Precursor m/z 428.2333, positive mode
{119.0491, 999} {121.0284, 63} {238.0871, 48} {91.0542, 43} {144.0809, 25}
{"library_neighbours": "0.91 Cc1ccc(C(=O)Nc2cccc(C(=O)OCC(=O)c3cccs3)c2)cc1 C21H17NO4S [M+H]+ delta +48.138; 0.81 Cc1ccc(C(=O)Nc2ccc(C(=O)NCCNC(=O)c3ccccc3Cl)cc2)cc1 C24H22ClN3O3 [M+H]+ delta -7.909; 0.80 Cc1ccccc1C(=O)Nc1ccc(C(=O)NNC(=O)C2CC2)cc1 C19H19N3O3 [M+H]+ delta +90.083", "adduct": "[M+H]+", "candidate_formulas": "C27H29N3O2 (+0.1 ppm), C12H30F5N9S (-1.1 ppm), C25H34NO3P (-3.8 ppm); 46 CHNOPSFCl formulas within 5 ppm", "formula": "C27H29N3O2", "class": "Benzene and substituted derivatives / Anilides", "smiles": "C1CCN(C(=O)c2ccc(NC(=O)c3ccccc3C)cc2)c2ccccc2C1N(C)C", "name": "Mozavaptan", "instrument": "Orbitrap ID-X", "collision_energy": "NCE 60%"}
